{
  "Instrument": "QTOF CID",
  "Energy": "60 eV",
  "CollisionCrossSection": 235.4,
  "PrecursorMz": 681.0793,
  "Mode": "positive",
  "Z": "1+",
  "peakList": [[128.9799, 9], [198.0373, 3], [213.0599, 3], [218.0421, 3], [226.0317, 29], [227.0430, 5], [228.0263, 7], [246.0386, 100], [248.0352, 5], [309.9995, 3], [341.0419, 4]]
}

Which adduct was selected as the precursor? [2M+H]+
Neutral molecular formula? C14H13FN2O3S2
Annotated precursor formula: C28H27F2N4O6S4+
Assign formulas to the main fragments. 246.0386 C13H9FNOS+
Annotated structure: CNS(=O)(=O)c1ccc2c(c1)N(C(=O)c1sccc1F)CC2
